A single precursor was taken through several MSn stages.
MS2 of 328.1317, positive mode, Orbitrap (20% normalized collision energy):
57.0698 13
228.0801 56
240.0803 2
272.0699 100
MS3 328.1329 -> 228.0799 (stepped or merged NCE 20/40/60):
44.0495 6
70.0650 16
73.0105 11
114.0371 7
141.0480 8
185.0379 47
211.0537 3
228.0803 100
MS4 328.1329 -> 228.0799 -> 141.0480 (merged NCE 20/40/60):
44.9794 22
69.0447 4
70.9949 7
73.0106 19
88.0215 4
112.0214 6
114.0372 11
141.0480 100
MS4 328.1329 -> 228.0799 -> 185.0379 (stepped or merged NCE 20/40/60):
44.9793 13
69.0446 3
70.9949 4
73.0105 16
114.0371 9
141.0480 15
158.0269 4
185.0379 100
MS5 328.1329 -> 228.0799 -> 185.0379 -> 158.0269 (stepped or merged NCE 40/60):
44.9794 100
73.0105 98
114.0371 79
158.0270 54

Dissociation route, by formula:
C14H22N3O4S+ -(C5H8O2)-> C9H14N3O2S+ -(C3H5NO2)-> C6H9N2S+
C14H22N3O4S+ -(C5H8O2)-> C9H14N3O2S+ -(C2H5N)-> C7H9N2O2S+ -(CHN)-> C6H8NO2S+
- Which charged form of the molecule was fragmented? [M+H]+
- Formula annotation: C14H21N3O4S
- Candidate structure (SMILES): Cc1nc(N2CCN(C(=O)OC(C)(C)C)CC2)sc1C(=O)O
